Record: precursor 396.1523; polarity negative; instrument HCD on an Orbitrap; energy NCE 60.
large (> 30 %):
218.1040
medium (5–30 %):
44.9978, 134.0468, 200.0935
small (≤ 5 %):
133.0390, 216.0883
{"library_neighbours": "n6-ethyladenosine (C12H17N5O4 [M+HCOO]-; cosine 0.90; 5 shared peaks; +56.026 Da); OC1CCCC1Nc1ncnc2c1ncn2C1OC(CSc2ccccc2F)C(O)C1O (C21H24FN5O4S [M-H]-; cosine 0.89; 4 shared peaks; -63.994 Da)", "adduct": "[M+HCOO]-", "formula": "C15H21N5O5", "fragments": "200.0935 C10H10N5-, 134.0468 C5H4N5-, 133.0390 C5H3N5-", "class": "Purine nucleosides", "smiles": "OCC1OC(n2cnc3c(NC4CCCC4O)ncnc32)C(O)C1O", "name": "N-2-Hydroxycyclopentyladenosine"}
